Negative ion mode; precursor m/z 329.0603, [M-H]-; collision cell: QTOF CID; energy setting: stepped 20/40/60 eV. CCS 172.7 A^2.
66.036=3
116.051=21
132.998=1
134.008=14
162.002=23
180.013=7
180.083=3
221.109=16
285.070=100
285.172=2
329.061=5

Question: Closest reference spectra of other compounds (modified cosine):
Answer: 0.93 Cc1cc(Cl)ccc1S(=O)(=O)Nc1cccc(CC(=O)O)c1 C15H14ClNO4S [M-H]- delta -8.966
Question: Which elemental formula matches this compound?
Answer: C16H14N2O4S
Question: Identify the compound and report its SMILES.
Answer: Cc1ccc(C#N)cc1S(=O)(=O)Nc1cccc(CC(=O)O)c1
